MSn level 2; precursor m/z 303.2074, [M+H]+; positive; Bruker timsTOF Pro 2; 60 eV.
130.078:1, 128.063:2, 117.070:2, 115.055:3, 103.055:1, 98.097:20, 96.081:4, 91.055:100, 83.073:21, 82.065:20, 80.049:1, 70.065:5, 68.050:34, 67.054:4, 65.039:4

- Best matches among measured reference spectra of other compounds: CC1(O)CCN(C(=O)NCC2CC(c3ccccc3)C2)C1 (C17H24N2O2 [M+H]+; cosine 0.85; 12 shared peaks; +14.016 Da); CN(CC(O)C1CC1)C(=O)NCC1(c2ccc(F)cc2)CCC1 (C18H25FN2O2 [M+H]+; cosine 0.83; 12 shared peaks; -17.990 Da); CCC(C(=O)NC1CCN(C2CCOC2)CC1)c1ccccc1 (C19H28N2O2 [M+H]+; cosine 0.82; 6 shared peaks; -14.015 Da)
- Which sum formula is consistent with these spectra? C18H26N2O2
- What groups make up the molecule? alcohol, urea, benzene ring
- Please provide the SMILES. CN(CC(O)C1CC1)C(=O)NCC1(c2ccccc2)CCC1
- Title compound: 3-(2-cyclopropyl-2-hydroxyethyl)-3-methyl-1-[(1-phenylcyclobutyl)methyl]urea
